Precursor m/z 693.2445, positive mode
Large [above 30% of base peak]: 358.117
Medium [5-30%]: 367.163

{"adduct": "[2M+Na]+", "formula": "C19H17N3O3", "instrument": "Bruker timsTOF Pro 2", "collision_energy": "20 eV", "ccs": "266.5"}
